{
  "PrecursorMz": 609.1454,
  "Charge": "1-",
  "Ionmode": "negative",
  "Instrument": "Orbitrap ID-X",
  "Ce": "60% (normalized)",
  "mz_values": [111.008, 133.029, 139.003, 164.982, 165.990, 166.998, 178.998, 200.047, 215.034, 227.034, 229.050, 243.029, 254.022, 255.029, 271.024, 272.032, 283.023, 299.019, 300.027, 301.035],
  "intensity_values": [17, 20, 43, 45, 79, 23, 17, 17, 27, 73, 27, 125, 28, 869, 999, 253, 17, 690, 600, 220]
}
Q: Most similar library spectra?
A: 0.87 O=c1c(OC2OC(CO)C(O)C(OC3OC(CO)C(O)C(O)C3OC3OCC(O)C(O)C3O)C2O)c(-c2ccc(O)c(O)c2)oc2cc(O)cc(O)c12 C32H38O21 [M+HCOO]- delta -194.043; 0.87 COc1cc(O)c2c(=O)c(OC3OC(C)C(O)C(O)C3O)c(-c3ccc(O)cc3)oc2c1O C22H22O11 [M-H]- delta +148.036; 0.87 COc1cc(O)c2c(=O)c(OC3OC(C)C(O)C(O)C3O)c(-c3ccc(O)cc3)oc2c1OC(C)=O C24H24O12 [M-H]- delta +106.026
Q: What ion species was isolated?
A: [M-H]-
Q: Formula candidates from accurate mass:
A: C26H31ClF4N2O6S (-0.1 ppm), C32H32ClO8P (+0.6 ppm), C27H30O16 (-1.2 ppm), C21H29ClF2N8O7S (-1.6 ppm), C29H33Cl2F5O2S (+4.6 ppm); 520 CHNOPSFCl formulas within 5 ppm
Q: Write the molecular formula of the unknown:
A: C27H30O16
Q: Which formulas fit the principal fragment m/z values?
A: 300.027 C15H8O7-, 299.019 C15H7O7-, 272.032 C14H8O6-, 271.024 C14H7O6-, 255.029 C14H7O5-
Q: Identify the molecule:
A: Sinocrassoside C1
Q: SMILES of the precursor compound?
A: CC1OC(Oc2cc(O)c3c(=O)c(OC4OC(CO)C(O)C(O)C4O)c(-c4ccc(O)cc4)oc3c2O)C(O)C(O)C1O
